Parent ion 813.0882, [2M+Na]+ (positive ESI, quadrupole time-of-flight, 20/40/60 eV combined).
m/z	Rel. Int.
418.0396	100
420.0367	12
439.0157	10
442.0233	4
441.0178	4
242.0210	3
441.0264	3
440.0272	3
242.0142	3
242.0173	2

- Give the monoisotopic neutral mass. 395.0497
- Predicted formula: C17H17NO6S2
- Unsaturation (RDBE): 10
- Best-matching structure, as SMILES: CCOC(=O)c1ccc2c(c1)CCCN2S(=O)(=O)c1cc(C(=O)O)cs1
